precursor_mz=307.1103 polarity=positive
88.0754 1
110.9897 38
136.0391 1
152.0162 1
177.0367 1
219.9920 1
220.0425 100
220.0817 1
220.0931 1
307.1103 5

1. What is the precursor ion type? [M+H]+
2. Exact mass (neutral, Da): 306.1038
3. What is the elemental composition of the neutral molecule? C15H18N2O3S
4. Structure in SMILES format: O=C(NCC(c1ccco1)N1CCOCC1)c1ccsc1
5. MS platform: Orbitrap ID-X
6. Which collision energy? NCE 20%
